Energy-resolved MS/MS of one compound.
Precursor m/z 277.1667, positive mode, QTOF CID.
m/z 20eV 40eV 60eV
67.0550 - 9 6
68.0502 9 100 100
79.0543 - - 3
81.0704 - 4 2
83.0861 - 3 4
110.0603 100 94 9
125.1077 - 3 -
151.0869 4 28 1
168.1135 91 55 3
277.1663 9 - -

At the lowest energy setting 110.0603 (C6H8NO+) is the base peak; at the highest, 68.0502 (C4H6N+) is.
- So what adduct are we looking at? [M+H]+
- Which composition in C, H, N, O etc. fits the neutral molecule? C14H20N4O2
- Write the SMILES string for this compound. Cc1noc(C)c1CNc1nnc(CC2CCCC2)o1
